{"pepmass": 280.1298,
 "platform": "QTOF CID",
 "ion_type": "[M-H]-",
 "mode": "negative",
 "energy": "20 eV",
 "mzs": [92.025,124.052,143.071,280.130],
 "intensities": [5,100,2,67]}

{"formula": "C13H19N3O4", "smiles": "COc1ccnc(NCC(C(=O)O)C2CCOCC2)n1"}
